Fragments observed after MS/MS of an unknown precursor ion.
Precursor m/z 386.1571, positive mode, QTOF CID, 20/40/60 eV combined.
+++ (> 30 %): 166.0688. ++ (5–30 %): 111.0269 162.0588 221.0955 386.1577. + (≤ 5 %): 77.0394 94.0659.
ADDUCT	[M+H]+
FORMULA	C17H27N3O3S2
SMILES	CCc1nc2c(s1)C(N(C)C(=O)CN(C)C1CCS(=O)(=O)C1)CCC2
